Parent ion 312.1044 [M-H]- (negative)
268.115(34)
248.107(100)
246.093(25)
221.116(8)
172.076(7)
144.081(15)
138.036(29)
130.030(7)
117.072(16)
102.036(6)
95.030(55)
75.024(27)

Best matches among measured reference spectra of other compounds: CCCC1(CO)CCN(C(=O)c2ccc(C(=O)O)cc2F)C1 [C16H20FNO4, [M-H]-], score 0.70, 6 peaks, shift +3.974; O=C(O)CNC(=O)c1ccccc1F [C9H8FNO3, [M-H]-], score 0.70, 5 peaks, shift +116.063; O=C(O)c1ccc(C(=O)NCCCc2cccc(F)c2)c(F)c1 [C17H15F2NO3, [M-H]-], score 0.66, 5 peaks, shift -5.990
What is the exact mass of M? 313.1114
Formula: C18H16FNO3
Major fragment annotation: 268.115 C17H15FNO-; 248.107 C17H14NO-; 138.036 C7H5FNO-; 95.030 C6H4F-; 75.024 C6H3-
SMILES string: Cc1ccc2c(c1)CN(C(=O)c1cc(F)cc(C(=O)O)c1)CC2
Which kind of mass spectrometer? Bruker timsTOF Pro 2
CE: 40 eV
CCS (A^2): 180.1
